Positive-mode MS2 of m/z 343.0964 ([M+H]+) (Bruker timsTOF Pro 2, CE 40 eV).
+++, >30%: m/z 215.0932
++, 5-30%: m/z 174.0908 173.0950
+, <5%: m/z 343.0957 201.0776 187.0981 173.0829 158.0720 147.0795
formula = C17H15ClN4O2
smiles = Cn1cnnc1-c1cccc(NC(=O)COc2ccccc2Cl)c1
name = 2-(2-chlorophenoxy)-N-[3-(4-methyl-4H-1,2,4-triazol-3-yl)phenyl]acetamide
